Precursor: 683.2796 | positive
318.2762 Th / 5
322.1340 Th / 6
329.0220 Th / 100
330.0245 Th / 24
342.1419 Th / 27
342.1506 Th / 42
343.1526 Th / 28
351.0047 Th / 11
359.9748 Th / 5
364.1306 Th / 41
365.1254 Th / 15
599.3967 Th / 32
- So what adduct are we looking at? [2M+H]+
- Elemental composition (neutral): C16H18F3N3O2
- Which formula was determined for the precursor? C32H37F6N6O4+
- MS2 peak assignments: 342.1419 C16H19F3N3O2+
- Functional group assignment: urea, benzene ring, trifluoromethyl
- Enter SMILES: Cc1cc(CNC(=O)NC(C)Cc2ccc(C(F)(F)F)cc2)on1
- Instrument: Bruker timsTOF Pro 2
- Which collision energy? 40 eV
- Collision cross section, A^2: 231.0
